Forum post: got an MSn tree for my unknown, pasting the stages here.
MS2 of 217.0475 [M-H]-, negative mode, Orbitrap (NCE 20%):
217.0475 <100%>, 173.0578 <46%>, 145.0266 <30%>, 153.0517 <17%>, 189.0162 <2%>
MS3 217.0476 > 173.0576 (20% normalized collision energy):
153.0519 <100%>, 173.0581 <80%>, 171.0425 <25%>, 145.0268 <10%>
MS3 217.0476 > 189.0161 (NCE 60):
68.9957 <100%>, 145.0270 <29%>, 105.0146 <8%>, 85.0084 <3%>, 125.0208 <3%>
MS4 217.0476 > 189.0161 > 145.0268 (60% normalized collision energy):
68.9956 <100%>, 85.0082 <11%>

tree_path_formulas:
C10H8F3O2- -(CO2)-> C9H8F3-
C10H8F3O2- -(C2H4)-> C8H4F3O2- -(CO2)-> C7H4F3-
- Formula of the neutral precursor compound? C10H9F3O2
- SMILES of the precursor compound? O=C(O)CCc1cccc(C(F)(F)F)c1
